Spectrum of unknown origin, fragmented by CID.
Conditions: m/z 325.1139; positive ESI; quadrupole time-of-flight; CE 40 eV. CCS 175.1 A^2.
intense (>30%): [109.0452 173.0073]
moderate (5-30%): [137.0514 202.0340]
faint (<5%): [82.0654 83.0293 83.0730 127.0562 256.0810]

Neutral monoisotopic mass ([M+H]+): 325.1139 - 1.0073 = 324.1066 Da
The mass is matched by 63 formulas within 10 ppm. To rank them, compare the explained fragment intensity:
C9H12F4N8O -1.2 ppm, 100%
C12H11F3N8 +2.3 ppm, 100%
C19H14F2N2O -2.5 ppm, 100%
C14H17FN4O2S +3.1 ppm, 100%
No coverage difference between C14H17FN4O2S and C12H11F3N8 was observed; formula = C14H17FN4O2S (+3.1 ppm, RDBE 8).
Identify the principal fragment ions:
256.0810 C12H15FNO2S+, loss of C2H3N3
202.0340 C8H9FNO2S+, loss of C6H9N3
173.0073 C7H6FO2S+, loss of C7H12N4
109.0452 C7H6F+, loss of C7H12N4O2S; fluorobenzyl
Fragment-to-structure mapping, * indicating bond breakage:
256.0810 *C1CCCN(S(=O)(=O)c2ccc(F)c(C)c2)C1
173.0073 *S(=O)(=O)c1ccc(F)c(C)c1
109.0452 *c1ccc(F)c(C)c1
Structure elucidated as Cc1cc(S(=O)(=O)N2CCCC(n3ccnn3)C2)ccc1F; its formula is C14H17FN4O2S.
